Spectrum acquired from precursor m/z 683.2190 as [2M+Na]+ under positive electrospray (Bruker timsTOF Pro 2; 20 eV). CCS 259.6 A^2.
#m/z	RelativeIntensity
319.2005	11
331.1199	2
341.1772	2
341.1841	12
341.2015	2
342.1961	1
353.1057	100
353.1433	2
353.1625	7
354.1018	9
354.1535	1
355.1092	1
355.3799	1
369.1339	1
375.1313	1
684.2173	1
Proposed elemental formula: C16H18N4O2S
